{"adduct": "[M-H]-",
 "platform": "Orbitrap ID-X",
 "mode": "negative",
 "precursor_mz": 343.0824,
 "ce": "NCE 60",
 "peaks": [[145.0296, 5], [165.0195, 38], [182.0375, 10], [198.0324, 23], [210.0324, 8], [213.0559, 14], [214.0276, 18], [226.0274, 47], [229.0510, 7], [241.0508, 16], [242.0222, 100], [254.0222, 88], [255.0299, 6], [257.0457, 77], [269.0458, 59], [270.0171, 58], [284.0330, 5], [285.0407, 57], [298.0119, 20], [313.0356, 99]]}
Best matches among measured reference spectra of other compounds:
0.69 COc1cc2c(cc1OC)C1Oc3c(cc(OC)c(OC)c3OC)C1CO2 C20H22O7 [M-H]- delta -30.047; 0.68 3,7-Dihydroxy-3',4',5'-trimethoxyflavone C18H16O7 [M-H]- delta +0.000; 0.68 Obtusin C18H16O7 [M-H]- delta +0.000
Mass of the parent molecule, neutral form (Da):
344.0896
Which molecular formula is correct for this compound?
C18H16O7
To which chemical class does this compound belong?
Phenylpropanoids and polyketides > Flavonoids
Which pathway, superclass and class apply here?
Shikimates and Phenylpropanoids / Flavonoids / Flavonols
Tentative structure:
COc1cc(O)c2c(=O)c(OC)c(-c3ccc(OC)c(O)c3)oc2c1
What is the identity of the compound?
Ayanin
